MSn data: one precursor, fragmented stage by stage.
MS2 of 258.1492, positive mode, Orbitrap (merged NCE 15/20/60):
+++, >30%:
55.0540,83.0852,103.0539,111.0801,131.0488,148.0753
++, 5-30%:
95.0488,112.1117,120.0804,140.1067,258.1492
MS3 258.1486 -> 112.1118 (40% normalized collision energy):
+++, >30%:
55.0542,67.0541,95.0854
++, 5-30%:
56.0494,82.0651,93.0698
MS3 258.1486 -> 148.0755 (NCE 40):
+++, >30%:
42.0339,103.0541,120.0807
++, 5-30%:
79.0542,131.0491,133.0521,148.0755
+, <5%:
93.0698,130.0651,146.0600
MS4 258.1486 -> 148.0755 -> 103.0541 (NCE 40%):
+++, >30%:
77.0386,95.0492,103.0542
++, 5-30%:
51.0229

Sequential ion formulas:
C16H20NO2+ -(C9H6O2)-> C7H14N+
C16H20NO2+ -(C7H10O)-> C9H10NO+ -(CH3NO)-> C8H7+
1. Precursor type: [M+H]+
2. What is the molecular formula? C16H19NO2
3. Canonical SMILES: CC1(C)CC(C(=O)NCc2coc3ccccc23)C1
